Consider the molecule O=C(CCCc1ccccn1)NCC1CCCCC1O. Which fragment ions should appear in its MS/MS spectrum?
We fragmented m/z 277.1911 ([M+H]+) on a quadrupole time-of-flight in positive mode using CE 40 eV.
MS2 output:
> 30 %:
120.0817 [C8H10N+] 148.0766 [C9H10NO+]
5–30 %:
92.0501 [C6H6N+]
≤ 5 %:
95.0862 [C7H11+]
